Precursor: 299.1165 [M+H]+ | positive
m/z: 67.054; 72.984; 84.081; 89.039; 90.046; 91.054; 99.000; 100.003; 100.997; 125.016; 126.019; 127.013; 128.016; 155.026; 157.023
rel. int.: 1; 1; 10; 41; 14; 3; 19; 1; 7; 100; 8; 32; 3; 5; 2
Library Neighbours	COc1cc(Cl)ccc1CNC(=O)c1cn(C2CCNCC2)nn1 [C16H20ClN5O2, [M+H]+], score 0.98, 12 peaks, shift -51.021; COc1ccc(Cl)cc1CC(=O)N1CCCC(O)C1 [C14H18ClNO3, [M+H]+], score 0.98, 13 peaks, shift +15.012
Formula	C14H19ClN2O3
Smiles	COc1cc(Cl)ccc1CNC(=O)N1CCCC(O)C1
Name	N-[(4-chloro-2-methoxyphenyl)methyl]-3-hydroxypiperidine-1-carboxamide
Instrument	Bruker timsTOF Pro 2
Collision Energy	60 eV
Ccs	167.8
